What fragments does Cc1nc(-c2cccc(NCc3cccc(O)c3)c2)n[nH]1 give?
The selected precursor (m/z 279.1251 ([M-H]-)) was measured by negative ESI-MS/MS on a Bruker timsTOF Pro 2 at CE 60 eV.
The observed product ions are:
High (30-100%): m/z 90.035 117.047 145.065
Mid (5-30%): m/z 102.036 172.074
Low (0-5%): m/z 106.044 171.070 173.082
CCS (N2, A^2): 163.9
